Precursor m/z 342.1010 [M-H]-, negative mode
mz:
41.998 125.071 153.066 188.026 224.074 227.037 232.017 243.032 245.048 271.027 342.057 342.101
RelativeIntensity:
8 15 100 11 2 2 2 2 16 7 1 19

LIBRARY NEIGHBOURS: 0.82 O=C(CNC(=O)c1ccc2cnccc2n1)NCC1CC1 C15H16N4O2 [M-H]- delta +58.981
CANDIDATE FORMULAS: C18H18ClN3O2 (-1.4 ppm), C11H15ClFN9O (+3.1 ppm), C15H19ClFN3O3 (-4.7 ppm); 32 CHNOPSFCl formulas within 5 ppm
FORMULA: C18H18ClN3O2
RDBE: 11
SMILES: O=C(CNC(=O)c1cncc(-c2ccc(Cl)cc2)c1)NCC1CC1
NAME: 2-{[5-(4-chlorophenyl)pyridin-3-yl]formamido}-N-(cyclopropylmethyl)acetamide
INSTRUMENT: Orbitrap ID-X
COLLISION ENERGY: NCE 30%
